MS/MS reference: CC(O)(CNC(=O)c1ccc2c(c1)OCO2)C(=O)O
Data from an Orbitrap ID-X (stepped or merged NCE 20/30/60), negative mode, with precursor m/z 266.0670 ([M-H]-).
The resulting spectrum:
41.998 [22]; 70.029 [8]; 91.018 [9]; 98.025 [5]; 164.035 [15]; 220.062 [63]; 248.056 [5]; 266.066 [100]
